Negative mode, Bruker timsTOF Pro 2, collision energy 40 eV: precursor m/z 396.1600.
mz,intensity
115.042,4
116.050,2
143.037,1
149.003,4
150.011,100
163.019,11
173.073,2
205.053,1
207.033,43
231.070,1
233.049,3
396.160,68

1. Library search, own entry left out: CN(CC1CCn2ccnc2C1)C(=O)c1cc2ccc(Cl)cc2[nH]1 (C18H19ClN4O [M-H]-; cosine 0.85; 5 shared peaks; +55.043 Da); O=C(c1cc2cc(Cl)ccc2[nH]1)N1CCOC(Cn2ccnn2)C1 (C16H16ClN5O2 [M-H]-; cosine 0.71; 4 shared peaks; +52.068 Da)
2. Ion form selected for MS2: [M-H]-
3. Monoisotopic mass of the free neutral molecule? 397.1669
4. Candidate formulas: C21H24ClN5O (+0.9 ppm), C16H29F2N3O2S2 (+0.9 ppm), C20H29FNO2PS (+8.1 ppm); 101 CHNOPSFCl formulas within 10 ppm
5. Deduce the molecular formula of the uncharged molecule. C21H24ClN5O
6. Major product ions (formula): 233.049 C12H10ClN2O-, 207.033 C10H8ClN2O-, 150.011 C8H5ClN-, 149.003 C8H4ClN-, 115.042 C8H5N-
7. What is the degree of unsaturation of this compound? 12
8. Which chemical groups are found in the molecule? amide, tertiary amine, benzene ring, indole, piperidine, pyrimidine, aryl chloride
9. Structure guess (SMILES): Cc1cc(CN2CCC(N(C)C(=O)c3[nH]c4ccccc4c3Cl)CC2)ncn1
